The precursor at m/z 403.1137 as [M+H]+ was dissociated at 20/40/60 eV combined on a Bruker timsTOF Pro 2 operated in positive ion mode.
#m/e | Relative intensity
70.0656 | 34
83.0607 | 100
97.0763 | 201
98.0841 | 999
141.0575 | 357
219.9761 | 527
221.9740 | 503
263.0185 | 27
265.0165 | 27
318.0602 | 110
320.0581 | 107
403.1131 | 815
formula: C19H23BrN4O
groups: amide, tertiary amine, benzene ring, pyridine, piperazine, aryl bromide
smiles: O=C(CN1CCN(Cc2cc(Br)cc3cccnc23)CC1)NC1CC1
name: 2-{4-[(6-bromoquinolin-8-yl)methyl]piperazin-1-yl}-N-cyclopropylacetamide
